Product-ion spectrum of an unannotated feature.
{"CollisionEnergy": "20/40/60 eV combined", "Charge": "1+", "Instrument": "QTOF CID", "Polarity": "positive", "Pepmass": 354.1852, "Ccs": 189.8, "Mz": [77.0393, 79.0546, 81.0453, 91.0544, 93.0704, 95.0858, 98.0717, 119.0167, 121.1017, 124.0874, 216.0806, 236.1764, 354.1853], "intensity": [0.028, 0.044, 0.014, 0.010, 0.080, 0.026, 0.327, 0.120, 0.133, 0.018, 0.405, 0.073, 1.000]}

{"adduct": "[M+H]+", "precursor_ion": "C17H28N3O3S+", "formula": "C17H27N3O3S", "smiles": "Cc1cc(NC(=O)CCC2CCCCC2)n(C2CCS(=O)(=O)C2)n1", "name": "3-cyclohexyl-N-[1-(1,1-dioxo-1lambda6-thiolan-3-yl)-3-methyl-1H-pyrazol-5-yl]propanamide"}
